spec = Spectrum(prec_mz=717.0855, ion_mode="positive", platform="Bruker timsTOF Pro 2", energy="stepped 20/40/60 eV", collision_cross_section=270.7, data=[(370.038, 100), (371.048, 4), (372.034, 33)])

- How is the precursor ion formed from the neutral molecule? [2M+Na]+
- Assigned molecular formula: C16H11ClFN3O3
